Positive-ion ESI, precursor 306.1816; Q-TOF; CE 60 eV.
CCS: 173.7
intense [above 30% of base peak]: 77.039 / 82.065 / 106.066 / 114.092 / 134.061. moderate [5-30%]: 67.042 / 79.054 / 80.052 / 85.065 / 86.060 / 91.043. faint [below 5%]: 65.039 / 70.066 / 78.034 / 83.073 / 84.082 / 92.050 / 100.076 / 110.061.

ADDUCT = [M+H]+
NEUTRAL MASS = 305.1739
PRECURSOR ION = C16H24N3O3+
FRAGMENTS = 134.061 C8H8NO+; 114.092 C6H12NO+; 106.066 C7H8N+; 82.065 C5H8N+; 77.039 C6H5+
FORMULA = C16H23N3O3
GROUPS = amide, methoxy, pyridine, pyrrolidine
SMILES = CNC(=O)C1(COC)CCCN1C(=O)Cc1ccc(C)nc1
